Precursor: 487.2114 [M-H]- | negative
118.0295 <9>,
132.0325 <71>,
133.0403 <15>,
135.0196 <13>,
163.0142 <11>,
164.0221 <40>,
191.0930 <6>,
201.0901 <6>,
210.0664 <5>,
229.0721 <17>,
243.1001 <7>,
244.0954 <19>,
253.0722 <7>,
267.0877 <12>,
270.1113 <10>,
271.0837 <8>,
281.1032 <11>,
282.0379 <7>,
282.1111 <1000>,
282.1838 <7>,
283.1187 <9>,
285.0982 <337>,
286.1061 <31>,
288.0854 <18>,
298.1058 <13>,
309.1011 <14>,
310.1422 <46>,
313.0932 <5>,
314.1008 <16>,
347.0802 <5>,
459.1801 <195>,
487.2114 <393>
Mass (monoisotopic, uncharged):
488.2206
Which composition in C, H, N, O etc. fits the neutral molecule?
C23H32N6O4S
Neutral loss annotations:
C2H4 (ethylene) to 459.1801
Structure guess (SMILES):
CCCc1nc(C)c2c(=O)nc(-c3cc(S(=O)(=O)N4CCN(CC)CC4)ccc3OCC)[nH]n12
Name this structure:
2-[2-ethoxy-5-(4-ethylpiperazin-1-yl)sulfonylphenyl]-5-methyl-7-propyl-1H-imidazo[5,1-f][1,2,4]triazin-4-one
Instrument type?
Orbitrap ID-X
Collision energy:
NCE 20/45/60 merged
